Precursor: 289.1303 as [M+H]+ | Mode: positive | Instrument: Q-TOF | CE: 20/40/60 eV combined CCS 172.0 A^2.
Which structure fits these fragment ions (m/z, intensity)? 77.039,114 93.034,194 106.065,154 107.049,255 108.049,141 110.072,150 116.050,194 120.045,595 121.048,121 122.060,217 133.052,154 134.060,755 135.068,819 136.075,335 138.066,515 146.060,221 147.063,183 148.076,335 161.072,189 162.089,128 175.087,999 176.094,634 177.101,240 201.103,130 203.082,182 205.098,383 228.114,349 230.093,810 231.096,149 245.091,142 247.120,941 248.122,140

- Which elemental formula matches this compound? C14H16N4O3
- Molecular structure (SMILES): Cc1nc(C(=O)N2CCN(c3ccc(O)cc3)CC2)no1
